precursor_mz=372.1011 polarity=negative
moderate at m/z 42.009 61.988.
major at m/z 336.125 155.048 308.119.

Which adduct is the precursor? [M+Cl]-
Q: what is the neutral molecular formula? C21H15N5
Annotate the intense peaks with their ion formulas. 336.125 C21H14N5-
Which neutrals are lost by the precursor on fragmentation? ClH (hydrogen chloride) to 336.125
Compound: 3-(1-[1,1'-biphenyl]-4-yl-1H-tetraazol-5-yl)-1H-indole
Enter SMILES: c1ccc(-c2ccc(-n3nnnc3-c3c[nH]c4ccccc34)cc2)cc1
Instrument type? Orbitrap ID-X
Energy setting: NCE 15/20/60 merged
